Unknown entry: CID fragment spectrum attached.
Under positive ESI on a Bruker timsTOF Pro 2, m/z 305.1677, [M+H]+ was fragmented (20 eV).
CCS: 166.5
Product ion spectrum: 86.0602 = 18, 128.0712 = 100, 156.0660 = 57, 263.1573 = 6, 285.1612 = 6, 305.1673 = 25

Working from [M+H]+: M = 305.1677 - 1.0073 = 304.1604 Da.
My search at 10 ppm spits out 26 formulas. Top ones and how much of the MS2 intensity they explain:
C9H20N8O4 -1.1 ppm, 97%
C14H22F2N2O3 +1.9 ppm, 100%
C14H25FN2O2S -5.4 ppm, 63%
C17H21FN2O2 +5.6 ppm, 70%
C13H24N2O6 -9.9 ppm, 93%
C9H20N8O4 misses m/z 285.1612; C14H22F2N2O3 gets it as C14H22FN2O3+.
The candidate C14H22F2N2O3 wins on explained fragment intensity; error +1.9 ppm, RDBE 4.
So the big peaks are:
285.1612 C14H22FN2O3+, loss of hydrogen fluoride (FH)
263.1573 C12H21F2N2O2+, loss of ketene (C2H2O)
156.0660 C7H10NO3+, loss of C7H13F2N
128.0712 C6H10NO2+, loss of C8H13F2NO
86.0602 C4H8NO+, loss of C10H15F2NO2
Formula C14H22F2N2O3 - structure CC(=O)N1CC(O)CC1C(=O)NCC1CCC(F)(F)CC1.
